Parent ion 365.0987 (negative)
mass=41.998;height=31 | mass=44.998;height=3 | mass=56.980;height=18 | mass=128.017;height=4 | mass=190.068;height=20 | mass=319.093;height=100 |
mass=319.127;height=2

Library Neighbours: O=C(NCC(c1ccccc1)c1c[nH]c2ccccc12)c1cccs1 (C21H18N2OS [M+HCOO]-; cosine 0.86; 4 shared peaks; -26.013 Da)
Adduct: [M+HCOO]-
Neutral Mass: 320.1006
Formula: C13H18F2N2O3S
Precursor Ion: C14H19F2N2O5S-
Smiles: COCc1ncc(C(=O)NCC2(O)CCC(F)(F)CC2)s1
Instrument: Orbitrap ID-X
Collision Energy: stepped or merged NCE 15/20/60
